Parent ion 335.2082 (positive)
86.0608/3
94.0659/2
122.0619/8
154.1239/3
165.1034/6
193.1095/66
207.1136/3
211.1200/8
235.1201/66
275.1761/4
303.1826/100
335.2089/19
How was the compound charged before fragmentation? [M+H]+
What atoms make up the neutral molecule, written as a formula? C17H26N4O3
Major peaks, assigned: 303.1826 C16H23N4O2+, 235.1201 C11H15N4O2+, 193.1095 C9H13N4O+
What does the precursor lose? CH4O (methanol) to 303.1826
Which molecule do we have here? 4-[3-(2-methoxycyclopentyl)morpholine-4-carbonyl]-4,5,6,7-tetrahydro-1H-1,2,3-benzotriazole
Proposed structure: COC1CCCC1C1COCCN1C(=O)C1CCCc2[nH]nnc21
Which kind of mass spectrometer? Bruker timsTOF Pro 2
CE: 20 eV
Collision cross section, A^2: 178.1
